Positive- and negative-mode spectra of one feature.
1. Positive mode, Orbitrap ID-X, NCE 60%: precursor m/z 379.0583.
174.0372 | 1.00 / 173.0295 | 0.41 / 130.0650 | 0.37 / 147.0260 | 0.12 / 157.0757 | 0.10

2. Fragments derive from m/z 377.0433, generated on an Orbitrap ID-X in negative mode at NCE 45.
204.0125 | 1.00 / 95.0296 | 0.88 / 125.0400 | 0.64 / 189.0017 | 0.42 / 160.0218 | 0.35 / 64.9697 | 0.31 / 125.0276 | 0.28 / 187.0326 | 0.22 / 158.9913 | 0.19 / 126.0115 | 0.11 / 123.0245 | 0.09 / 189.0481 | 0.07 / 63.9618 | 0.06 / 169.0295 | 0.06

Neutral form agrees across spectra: 378.0510 from 379.0583 as [M+H]+; 378.0506 from 377.0433 as [M-H]-.
{"formula": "C17H15FN2O3S2", "fragments": "from the [M+H]+ precursor, 174.0372 C10H8NS+", "smiles": "COc1ccc(F)cc1S(=O)(=O)NCc1cccnc1-c1ccsc1"}
